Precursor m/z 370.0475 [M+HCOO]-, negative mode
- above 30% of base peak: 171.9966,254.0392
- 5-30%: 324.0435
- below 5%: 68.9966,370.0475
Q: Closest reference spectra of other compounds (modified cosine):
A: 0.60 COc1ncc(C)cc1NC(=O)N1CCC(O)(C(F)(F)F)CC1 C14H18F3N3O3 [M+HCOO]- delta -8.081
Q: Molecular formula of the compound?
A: C13H12ClF4NO2
Q: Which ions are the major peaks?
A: 324.0435 C13H11ClF4NO2-; 254.0392 C12H10ClFNO2-; 171.9966 C7H4ClFNO-
Q: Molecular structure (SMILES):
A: O=C(c1ccc(F)c(Cl)c1)N1CCC(O)(C(F)(F)F)CC1
Q: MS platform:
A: Bruker timsTOF Pro 2
Q: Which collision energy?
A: stepped 20/40/60 eV
Q: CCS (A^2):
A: 175.1
